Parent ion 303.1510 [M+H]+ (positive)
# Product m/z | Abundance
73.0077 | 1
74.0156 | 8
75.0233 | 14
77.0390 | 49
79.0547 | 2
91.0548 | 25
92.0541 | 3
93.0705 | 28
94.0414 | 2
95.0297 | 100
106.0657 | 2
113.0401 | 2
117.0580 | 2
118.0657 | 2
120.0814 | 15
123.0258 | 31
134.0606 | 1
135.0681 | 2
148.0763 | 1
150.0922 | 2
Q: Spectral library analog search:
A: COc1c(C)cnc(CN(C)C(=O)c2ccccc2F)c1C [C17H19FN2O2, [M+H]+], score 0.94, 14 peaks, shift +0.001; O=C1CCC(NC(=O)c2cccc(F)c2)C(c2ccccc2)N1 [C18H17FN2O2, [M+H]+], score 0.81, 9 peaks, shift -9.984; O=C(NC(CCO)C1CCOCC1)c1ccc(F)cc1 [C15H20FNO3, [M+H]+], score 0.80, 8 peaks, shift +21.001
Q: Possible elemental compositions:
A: C14H20F2N2O3 (-1.6 ppm), C17H19FN2O2 (+2.2 ppm), C12H22N4O3S (+8.1 ppm); 30 CHNOPSFCl formulas within 10 ppm
Q: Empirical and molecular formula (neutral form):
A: C17H19FN2O2
Q: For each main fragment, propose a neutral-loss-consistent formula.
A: 123.0258 C7H4FO+, 95.0297 C6H4F+, 77.0390 C6H5+
Q: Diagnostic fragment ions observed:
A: 77.0390 = phenyl
Q: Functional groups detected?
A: amide, methoxy, benzene ring, pyridine, aryl fluoride
Q: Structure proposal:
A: COc1c(C)cnc(CN(C)C(=O)c2cccc(F)c2)c1C
Q: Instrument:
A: Bruker timsTOF Pro 2
Q: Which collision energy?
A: 60 eV
